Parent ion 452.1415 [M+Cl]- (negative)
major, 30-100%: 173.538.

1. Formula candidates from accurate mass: C13H23N9O7 (+0.1 ppm), C21H27N3O4S (-0.3 ppm), C15H28N7O3PS (+2.2 ppm), C23H28ClNO4 (+3.4 ppm); 68 CHNOPSFCl formulas within 5 ppm
2. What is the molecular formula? C21H27N3O4S
3. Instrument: Orbitrap ID-X
4. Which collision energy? 60% (normalized)
